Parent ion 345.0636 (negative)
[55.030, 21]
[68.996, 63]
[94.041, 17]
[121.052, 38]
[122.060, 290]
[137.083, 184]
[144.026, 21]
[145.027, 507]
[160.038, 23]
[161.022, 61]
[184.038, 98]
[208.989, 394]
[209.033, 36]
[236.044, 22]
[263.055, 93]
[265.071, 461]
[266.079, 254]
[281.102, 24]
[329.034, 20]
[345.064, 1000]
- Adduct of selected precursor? [M-H]-
- MONOISOTOPIC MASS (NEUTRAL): 346.0711
- Suggest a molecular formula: C13H13F3N4O2S
- Which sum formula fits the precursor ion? C13H12F3N4O2S-
- SMILES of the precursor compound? CN(C)c1ncc(NS(=O)(=O)c2cccc(C(F)(F)F)c2)cn1
- Instrument: Orbitrap ID-X, MSn scans merged into one pseudo-MS2
- Collision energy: stepped or merged NCE 20/40/60
